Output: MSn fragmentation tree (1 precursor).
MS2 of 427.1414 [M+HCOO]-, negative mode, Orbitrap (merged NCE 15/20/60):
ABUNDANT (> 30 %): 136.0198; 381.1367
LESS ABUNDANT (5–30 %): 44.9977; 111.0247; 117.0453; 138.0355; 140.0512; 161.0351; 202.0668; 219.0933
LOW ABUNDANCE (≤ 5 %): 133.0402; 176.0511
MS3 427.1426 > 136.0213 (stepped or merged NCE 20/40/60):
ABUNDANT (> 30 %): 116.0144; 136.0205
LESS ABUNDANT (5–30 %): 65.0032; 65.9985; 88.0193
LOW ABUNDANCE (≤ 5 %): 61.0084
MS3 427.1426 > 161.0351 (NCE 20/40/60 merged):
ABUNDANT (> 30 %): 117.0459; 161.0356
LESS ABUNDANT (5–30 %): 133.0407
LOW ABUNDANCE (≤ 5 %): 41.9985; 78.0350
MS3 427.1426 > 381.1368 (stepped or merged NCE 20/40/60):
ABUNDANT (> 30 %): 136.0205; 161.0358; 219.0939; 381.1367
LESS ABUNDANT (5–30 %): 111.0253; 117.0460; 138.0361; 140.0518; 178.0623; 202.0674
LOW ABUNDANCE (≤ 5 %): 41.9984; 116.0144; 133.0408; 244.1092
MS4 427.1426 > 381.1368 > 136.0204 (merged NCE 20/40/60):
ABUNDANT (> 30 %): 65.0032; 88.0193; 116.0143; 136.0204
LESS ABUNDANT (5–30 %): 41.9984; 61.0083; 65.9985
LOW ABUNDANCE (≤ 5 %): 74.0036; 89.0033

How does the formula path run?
C21H20FN4O5- -(C14H17N3O4)-> C7H3FNO-
C21H20FN4O5- -(C13H15FN2O3)-> C8H5N2O2-
C21H20FN4O5- -(CH2O2)-> C20H18FN4O3- -(C13H15N3O2)-> C7H3FNO-
formula: C20H19FN4O3
smiles: O=C(NCC(=O)N1CCC(c2noc3cc(F)ccc23)CC1)c1cccnc1
